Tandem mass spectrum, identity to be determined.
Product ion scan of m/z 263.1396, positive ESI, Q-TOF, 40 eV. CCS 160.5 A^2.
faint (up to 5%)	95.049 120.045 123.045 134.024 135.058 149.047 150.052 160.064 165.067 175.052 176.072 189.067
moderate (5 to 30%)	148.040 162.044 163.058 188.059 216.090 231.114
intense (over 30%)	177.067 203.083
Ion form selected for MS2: [M+H]+. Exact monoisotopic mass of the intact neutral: 262.1317. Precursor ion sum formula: C14H19N2O3+. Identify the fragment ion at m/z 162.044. C8H6N2O2+. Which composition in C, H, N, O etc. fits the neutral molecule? C14H18N2O3. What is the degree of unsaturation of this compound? 7. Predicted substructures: methoxy, aniline nitrogen, benzene ring, piperidine. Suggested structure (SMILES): COc1ccc2oc(N3CCC(OC)CC3)nc2c1.
